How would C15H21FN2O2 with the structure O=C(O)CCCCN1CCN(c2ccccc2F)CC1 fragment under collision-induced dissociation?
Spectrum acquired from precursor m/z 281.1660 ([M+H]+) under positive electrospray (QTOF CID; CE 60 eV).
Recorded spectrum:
Peak: 77.0392 / 21;
Peak: 83.0298 / 11;
Peak: 91.0549 / 58;
Peak: 95.0297 / 12;
Peak: 96.0374 / 8;
Peak: 109.0454 / 17;
Peak: 110.0421 / 12;
Peak: 111.0480 / 9;
Peak: 117.0578 / 33;
Peak: 118.0654 / 17;
Peak: 122.0408 / 27;
Peak: 123.0481 / 9;
Peak: 124.0562 / 10;
Peak: 136.0560 / 12;
Peak: 138.0719 / 100
Collision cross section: 165.5
